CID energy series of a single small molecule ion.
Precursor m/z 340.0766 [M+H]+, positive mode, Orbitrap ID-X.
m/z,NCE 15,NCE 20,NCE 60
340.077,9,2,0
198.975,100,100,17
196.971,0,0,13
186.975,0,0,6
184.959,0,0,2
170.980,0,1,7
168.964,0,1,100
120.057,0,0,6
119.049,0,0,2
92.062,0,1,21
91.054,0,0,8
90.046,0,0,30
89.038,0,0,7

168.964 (C7H6Br+) becomes the base peak at high energy, while 198.975 (C8H8BrO+) holds that role at low energy.
Fragments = 198.975 C8H8BrO+, 168.964 C7H6Br+, 92.062 C7H8+, 90.046 C7H6+
Formula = C13H18BrN5O
Smiles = CCCCn1nnc(NCc2cc(Br)ccc2OC)n1
Name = N-(5-bromo-2-methoxybenzyl)-2-butyl-2H-tetrazol-5-amine
